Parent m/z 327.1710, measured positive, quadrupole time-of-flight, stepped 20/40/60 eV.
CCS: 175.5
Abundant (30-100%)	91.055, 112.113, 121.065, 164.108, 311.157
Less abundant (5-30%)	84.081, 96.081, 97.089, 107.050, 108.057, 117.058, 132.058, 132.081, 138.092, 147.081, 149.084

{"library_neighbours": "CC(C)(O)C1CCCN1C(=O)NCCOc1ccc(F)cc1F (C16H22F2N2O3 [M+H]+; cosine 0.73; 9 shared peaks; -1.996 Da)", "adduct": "[M+H]+", "neutral_mass": "326.1630", "candidate_formulas": "C19H22N2O3 (+2.1 ppm), C16H29ClF2S (-2.9 ppm), C15H26F3O2P (+4.5 ppm); 39 CHNOPSFCl formulas within 10 ppm", "formula": "C19H22N2O3", "precursor_ion": "C19H23N2O3+", "diagnostic_ions": "91.055 = benzyl/tropylium", "smiles": "COc1ccccc1C1CC1NC(=O)NCCc1cccc(O)c1"}
